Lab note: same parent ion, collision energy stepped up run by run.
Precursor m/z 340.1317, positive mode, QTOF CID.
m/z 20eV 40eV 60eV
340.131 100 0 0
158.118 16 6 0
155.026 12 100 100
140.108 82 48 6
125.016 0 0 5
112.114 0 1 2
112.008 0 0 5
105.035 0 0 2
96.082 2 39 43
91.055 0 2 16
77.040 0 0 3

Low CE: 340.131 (C17H23ClNO4+) most intense. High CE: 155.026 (C8H8ClO+) most intense.
1. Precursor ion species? [M+H]+
2. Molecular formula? C17H22ClNO4
3. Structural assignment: COc1ccc(CC(=O)N2CCCC(CCC(=O)O)C2)c(Cl)c1
